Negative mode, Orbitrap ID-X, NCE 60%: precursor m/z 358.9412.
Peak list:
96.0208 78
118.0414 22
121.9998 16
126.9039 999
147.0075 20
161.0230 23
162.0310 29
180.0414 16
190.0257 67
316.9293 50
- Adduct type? [M-H]-
- Computed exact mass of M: 359.9495
- Formula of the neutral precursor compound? C12H9IO5
- In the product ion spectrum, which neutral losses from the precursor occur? C2H2O (ketene) to 316.9293
- Motif-indicating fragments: 126.9039 = iodide
- Report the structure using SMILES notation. CC(=O)Oc1cc(O)c(I)c2oc(C)cc(=O)c12
